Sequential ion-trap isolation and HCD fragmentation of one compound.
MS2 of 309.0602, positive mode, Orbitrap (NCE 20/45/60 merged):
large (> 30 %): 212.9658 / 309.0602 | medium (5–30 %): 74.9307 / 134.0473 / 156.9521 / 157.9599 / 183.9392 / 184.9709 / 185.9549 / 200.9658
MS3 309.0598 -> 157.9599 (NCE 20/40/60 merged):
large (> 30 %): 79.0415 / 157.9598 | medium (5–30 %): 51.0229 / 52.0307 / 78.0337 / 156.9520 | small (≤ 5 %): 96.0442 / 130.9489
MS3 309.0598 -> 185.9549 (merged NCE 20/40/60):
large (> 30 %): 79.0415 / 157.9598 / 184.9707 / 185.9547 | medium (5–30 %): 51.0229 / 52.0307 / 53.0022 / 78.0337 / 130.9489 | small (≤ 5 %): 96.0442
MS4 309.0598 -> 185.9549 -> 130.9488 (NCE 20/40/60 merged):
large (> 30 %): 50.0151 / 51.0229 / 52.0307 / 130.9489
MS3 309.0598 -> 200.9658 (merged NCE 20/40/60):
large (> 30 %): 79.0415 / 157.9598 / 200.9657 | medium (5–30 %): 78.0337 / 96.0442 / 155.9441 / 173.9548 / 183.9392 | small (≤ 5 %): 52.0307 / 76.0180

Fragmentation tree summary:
C14H18BrN2O+ -(C9H13NO)-> C5H5BrN+
C14H18BrN2O+ -(C8H13N)-> C6H5BrNO+ -(C2HNO)-> C4H4Br+
C14H18BrN2O+ -(C8H12)-> C6H6BrN2O+
- Which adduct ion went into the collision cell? [M+H]+
- Formula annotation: C14H17BrN2O
- Structure, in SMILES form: O=C(NCCC1=CCCCC1)c1cncc(Br)c1
